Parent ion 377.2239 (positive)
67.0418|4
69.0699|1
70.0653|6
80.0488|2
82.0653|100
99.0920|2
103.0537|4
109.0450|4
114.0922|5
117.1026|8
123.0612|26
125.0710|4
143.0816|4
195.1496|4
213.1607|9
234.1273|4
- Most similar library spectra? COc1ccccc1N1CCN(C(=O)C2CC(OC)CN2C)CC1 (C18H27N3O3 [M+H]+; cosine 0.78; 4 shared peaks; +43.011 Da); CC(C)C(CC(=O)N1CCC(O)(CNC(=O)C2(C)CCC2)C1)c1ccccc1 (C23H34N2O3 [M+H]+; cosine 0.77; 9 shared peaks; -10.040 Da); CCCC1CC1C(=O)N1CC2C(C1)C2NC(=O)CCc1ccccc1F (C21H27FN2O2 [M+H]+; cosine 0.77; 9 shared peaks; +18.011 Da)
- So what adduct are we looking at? [M+H]+
- Formula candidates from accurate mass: C21H29FN2O3 (+1.1 ppm), C16H32F4N2OS (-1.4 ppm), C18H30F2N2O4 (-2.0 ppm), C21H32ClF3 (+5.7 ppm); 45 CHNOPSFCl formulas within 10 ppm
- Elemental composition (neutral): C21H29FN2O3
- Key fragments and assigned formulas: 213.1607 C11H21N2O2+, 195.1496 C11H19N2O+, 123.0612 C8H8F+, 117.1026 C5H13N2O+, 114.0922 C6H12NO+, 109.0450 C7H6F+, 82.0653 C5H8N+, 70.0653 C4H8N+
- If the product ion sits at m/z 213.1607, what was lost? C10H9FO
- Give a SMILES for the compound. CC(CC(=O)N1CCC(O)(CNC(=O)CC2(C)CC2)C1)c1cccc(F)c1
- Instrument: Bruker timsTOF Pro 2
- Collision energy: 40 eV
- CCS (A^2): 185.3
